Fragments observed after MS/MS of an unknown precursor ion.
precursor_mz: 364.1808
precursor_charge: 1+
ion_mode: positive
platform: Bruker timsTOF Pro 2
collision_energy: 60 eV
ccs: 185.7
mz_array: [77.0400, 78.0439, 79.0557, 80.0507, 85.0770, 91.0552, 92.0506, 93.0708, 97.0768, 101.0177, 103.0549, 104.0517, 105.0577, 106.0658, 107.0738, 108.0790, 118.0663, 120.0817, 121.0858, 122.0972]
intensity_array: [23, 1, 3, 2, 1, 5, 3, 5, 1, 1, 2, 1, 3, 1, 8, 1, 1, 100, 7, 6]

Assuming [M+H]+, what neutral mass results? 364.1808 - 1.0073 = 363.1735 Da.
Mass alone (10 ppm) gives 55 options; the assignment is C17H25N5O2S, error +1.7 ppm, RDBE 8.
Annotated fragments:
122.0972 C8H12N+, loss of C9H14N4O2S
120.0817 C8H10N+, loss of C9H16N4O2S
107.0738 C7H9N+, loss of C10H17N4O2S
92.0506 C6H6N+, loss of C11H20N4O2S
91.0552 C7H7+, loss of C10H19N5O2S
77.0400 C6H5+, loss of C11H21N5O2S
Our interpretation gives 1-[(1,2-dimethyl-1H-imidazol-4-yl)sulfonyl]-4-[(2,6-dimethylpyridin-3-yl)methyl]piperazine (C17H25N5O2S): Cc1ccc(CN2CCN(S(=O)(=O)c3cn(C)c(C)n3)CC2)c(C)n1
